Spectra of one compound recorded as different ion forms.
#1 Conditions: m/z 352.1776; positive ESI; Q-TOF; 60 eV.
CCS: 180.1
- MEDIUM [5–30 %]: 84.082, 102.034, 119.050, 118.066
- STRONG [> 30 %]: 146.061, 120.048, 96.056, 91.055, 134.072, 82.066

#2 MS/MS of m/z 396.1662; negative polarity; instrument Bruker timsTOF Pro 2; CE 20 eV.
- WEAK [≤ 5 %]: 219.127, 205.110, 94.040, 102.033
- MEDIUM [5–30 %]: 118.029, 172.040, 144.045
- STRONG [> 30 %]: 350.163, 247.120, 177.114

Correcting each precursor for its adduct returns 351.1703 from 352.1776 as [M+H]+; 351.1680 from 396.1662 as [M+HCOO]-.
formula	C19H21N5O2
fragments	from the [M+H]+ precursor, 146.061 C9H8NO+, 134.072 C7H8N3+, 96.056 C4H6N3+, 91.055 C7H7+, 82.066 C5H8N+
smiles	CC(Oc1ccccc1C#N)C(=O)N1CCC(Nc2cccnn2)CC1
